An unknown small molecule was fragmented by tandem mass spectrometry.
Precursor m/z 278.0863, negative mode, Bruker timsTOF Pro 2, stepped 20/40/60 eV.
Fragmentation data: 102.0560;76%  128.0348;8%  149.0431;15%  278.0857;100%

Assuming [M-H]-, what neutral mass results? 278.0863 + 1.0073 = 279.0936 Da.
24 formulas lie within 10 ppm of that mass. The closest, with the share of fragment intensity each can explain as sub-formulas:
C11H18FNO4S -1.7 ppm, 92%
C14H17NO3S +2.4 ppm, 92%
C8H18N5O2PS +6.1 ppm, 92%
Result: C14H17NO3S (+2.4 ppm, RDBE 7). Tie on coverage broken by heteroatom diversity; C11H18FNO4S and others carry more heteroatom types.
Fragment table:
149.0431 C9H9S-, loss of C5H7NO3
128.0348 C5H6NO3-, loss of C9H10S
102.0560 C4H8NO2-, loss of C10H8OS
Proposed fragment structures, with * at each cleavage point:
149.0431 *C1SCCc2ccccc21
128.0348 *C(=O)NCC(C)C(=O)O
102.0560 *NCC(C)C(=O)O
Matched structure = 3-[(3,4-dihydro-1H-2-benzothiopyran-1-yl)formamido]-2-methylpropanoic acid, C14H17NO3S, CC(CNC(=O)C1SCCc2ccccc21)C(=O)O
